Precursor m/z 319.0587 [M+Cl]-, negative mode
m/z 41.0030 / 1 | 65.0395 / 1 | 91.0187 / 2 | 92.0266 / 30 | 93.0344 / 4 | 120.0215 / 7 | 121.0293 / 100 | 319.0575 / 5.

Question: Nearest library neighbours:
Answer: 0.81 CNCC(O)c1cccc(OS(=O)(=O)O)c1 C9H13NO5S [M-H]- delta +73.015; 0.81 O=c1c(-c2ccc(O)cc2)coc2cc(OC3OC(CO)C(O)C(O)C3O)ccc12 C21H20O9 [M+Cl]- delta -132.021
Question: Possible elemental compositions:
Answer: C13H16O7 (-1.1 ppm), C14H17FO3S (+3.7 ppm), C11H22Cl2N2S (+4.3 ppm); 17 CHNOPSFCl formulas within 5 ppm
Question: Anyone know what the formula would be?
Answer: C13H16O7
Question: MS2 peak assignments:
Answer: 121.0293 C7H5O2-; 120.0215 C7H4O2-; 93.0344 C6H5O-; 92.0266 C6H4O-
Question: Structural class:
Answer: Carbohydrates and carbohydrate conjugates
Question: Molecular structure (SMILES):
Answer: O=Cc1ccc(OC2OC(CO)C(O)C(O)C2O)cc1
Question: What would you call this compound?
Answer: Helicide
Question: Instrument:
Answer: Orbitrap ID-X, MSn scans merged into one pseudo-MS2
Question: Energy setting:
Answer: NCE 15/20/40/60 merged
